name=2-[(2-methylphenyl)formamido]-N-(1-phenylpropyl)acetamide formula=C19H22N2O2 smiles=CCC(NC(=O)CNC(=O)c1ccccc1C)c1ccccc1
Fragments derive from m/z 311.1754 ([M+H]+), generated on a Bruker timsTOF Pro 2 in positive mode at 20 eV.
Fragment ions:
large, 30-100%: 91.055 [C7H7+], 119.050 [C8H7O+], 119.087 [C9H11+]
medium, 5-30%: 91.051, 148.078 [C9H10NO+], 176.073 [C10H10NO2+]
CCS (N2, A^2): 181.7
